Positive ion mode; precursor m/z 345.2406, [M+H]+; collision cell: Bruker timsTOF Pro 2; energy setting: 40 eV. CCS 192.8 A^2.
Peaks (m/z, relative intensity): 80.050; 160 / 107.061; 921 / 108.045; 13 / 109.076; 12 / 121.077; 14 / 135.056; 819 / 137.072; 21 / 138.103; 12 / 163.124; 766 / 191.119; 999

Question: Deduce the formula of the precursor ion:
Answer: C18H29N6O+
Question: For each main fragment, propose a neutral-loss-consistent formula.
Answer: 191.119 C11H15N2O+; 135.056 C7H7N2O+; 107.061 C6H7N2+
Question: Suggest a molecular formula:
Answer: C18H28N6O
Question: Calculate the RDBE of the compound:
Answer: 8
Question: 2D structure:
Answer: CC(C)Cn1ncc(C(=O)NCc2n[nH]c(C(C)(C)C)n2)c1C1CC1
